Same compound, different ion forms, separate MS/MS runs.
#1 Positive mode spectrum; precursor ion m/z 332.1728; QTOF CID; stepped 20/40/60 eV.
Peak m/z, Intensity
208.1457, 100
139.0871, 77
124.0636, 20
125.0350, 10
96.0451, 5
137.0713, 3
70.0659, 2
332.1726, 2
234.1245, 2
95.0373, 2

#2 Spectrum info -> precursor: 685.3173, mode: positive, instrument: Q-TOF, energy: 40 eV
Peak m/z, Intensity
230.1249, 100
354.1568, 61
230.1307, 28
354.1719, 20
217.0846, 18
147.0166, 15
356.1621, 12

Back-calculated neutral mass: 331.1655 from 332.1728 as [M+H]+, 331.1640 from 685.3173 as [2M+Na]+.
Which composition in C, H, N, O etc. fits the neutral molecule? C16H21N5O3
Fragmentation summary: from the [M+H]+ precursor, 208.1457 C11H18N3O+, 139.0871 C7H11N2O+, 125.0350 C5H5N2O2+, 96.0451 C5H6NO+
What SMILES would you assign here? Cc1cc(NC(=O)N2CCC(Oc3cccnc3N(C)C)C2)no1
